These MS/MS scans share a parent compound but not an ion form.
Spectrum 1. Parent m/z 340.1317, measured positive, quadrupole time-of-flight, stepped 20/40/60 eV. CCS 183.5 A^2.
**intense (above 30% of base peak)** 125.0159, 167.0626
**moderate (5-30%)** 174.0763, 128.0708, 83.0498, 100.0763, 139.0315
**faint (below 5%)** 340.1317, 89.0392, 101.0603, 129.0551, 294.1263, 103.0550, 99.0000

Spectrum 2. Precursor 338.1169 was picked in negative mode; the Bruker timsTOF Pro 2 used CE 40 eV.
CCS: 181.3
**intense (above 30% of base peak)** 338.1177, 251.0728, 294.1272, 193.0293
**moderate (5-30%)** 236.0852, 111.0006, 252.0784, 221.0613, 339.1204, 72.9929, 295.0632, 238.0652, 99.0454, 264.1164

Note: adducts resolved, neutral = 339.1244 from 340.1317 as [M+H]+; 339.1242 from 338.1169 as [M-H]-.
1. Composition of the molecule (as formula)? C17H22ClNO4
2. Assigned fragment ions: from the [M-H]- precursor, 295.0632 C14H14ClNO4-, 294.1272 C16H21ClNO2-, 236.0852 C13H15ClNO-, 111.0006 C6H4Cl-, 72.9929 C2HO3-
3. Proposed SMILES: CC(C)C(NC(=O)C1CC(C)C(C(=O)O)O1)c1ccc(Cl)cc1
